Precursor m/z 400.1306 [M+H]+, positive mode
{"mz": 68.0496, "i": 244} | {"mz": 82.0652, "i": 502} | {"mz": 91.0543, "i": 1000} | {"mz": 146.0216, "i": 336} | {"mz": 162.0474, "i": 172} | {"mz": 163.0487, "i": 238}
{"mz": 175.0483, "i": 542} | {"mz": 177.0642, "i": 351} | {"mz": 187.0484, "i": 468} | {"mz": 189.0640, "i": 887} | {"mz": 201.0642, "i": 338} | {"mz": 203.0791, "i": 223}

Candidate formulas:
C18H20F3N3O2S (+1.2 ppm), C14H22N7O3PS (-2.3 ppm), C11H21F4N3O8 (-7.9 ppm); 153 CHNOPSFCl formulas within 10 ppm
Best-fit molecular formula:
C18H20F3N3O2S
Precursor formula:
C18H21F3N3O2S+
For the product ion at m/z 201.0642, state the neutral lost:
C9H13NO2S
Q: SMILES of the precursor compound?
Cc1ccc(S(=O)(=O)N2CCCN(c3ccc(C(F)(F)F)cn3)CC2)cc1
Compound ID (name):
1-(4-methylbenzenesulfonyl)-4-[5-(trifluoromethyl)pyridin-2-yl]-1,4-diazepane
MS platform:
Bruker timsTOF Pro 2
Which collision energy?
60 eV
Collision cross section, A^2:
185.7
